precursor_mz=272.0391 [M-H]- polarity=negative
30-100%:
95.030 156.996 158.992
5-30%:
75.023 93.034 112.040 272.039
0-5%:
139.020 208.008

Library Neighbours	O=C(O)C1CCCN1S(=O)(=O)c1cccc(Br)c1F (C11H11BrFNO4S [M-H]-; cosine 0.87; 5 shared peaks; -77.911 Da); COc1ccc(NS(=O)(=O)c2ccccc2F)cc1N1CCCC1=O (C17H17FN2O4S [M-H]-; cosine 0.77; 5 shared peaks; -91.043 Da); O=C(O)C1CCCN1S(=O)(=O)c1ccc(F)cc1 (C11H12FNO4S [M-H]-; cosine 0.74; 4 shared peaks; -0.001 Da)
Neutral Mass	273.0471
Formula	C11H12FNO4S
Fragments	158.992 C6H4FO2S-, 112.040 C5H6NO2-, 95.030 C6H4F-, 75.023 C6H3-
Smiles	O=C(O)C1CCCN1S(=O)(=O)c1ccccc1F
Instrument	Orbitrap ID-X
Collision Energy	stepped or merged NCE 15/20/60
